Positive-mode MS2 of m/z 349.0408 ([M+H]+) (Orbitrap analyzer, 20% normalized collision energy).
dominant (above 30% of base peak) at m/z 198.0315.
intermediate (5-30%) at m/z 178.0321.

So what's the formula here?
C16H13ClN2O3S
Contained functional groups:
carbamate; thioether; benzene ring; aryl chloride
Identity:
2-(1,3-benzoxazol-2-ylsulfanyl)ethyl 4-chlorophenylcarbamate
Which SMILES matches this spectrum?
O=C(Nc1ccc(Cl)cc1)OCCSc1nc2ccccc2o1
